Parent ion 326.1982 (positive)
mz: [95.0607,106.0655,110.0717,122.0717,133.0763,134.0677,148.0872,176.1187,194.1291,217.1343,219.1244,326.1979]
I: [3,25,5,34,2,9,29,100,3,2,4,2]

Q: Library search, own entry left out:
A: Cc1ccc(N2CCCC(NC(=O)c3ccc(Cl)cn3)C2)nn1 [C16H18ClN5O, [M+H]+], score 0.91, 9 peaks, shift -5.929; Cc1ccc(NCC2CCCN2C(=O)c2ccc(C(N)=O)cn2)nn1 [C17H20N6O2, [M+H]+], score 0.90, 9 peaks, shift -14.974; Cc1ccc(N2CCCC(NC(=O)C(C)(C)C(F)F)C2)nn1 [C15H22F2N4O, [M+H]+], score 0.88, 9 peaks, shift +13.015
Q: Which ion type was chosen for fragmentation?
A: [M+H]+
Q: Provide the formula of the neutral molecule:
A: C18H23N5O
Q: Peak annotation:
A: 176.1187 C10H14N3+, 148.0872 C8H10N3+, 122.0717 C6H8N3+
Q: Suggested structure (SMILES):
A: Cc1cnc(C(=O)NC2CCCN(c3ccc(C)nn3)C2)c(C)c1
Q: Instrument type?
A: Bruker timsTOF Pro 2
Q: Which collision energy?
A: 40 eV
Q: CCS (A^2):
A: 179.6
